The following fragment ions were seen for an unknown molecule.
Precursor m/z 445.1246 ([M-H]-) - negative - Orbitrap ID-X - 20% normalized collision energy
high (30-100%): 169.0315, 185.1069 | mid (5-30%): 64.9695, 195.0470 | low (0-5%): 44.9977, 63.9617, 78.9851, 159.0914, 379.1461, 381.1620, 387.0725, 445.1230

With [M-H]- as the ion type, we get M = 445.1246 + 1.0073 = 446.1319.
5 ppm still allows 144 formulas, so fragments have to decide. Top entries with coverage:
C15H23FN8O3S2 0.0 ppm, 98%
C19H24F2N2O6S -1.0 ppm, 99%
C16H27N6O3PS2 -1.1 ppm, 99%
C22H26N2O4S2 -3.4 ppm, 99%
Tie-break: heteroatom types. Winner C22H26N2O4S2 (-3.4 ppm, RDBE 11); runner-up C19H24F2N2O6S needs more element kinds.
Which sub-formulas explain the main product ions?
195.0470 C10H11O2S-, loss of C12H14N2O2S
185.1069 C12H13N2-, loss of C10H12O4S2
169.0315 C8H9O2S-, loss of C14H16N2O2S
159.0914 C10H11N2-, loss of C12H14O4S2
78.9851 CH3O2S-, loss of C21H22N2O2S
64.9695 HO2S-, loss of C22H24N2O2S
63.9617 O2S-, loss of C22H25N2O2S
Pieces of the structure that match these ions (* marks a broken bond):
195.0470 *CC(*)S(=O)(=O)c1ccc(CC)cc1
185.1069 *CC(*)NCCc1c[nH]c2ccccc12
169.0315 *S(=O)(=O)c1ccc(CC)cc1
159.0914 *NCCc1c[nH]c2ccccc12
The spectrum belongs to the C22H26N2O4S2 compound CCc1ccc(S(=O)(=O)C2CS(=O)(=O)CC2NCCc2c[nH]c3ccccc23)cc1.
